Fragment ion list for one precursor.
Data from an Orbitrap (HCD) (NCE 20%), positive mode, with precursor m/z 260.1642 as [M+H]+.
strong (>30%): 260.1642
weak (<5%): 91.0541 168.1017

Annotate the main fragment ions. 91.0541 C7H7+. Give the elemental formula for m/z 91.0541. C7H7+. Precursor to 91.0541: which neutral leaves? C9H15NO2. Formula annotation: C16H21NO2. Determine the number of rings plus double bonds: 7. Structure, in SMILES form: c1ccc(CN2CC3CCC(C2)C32OCCO2)cc1.
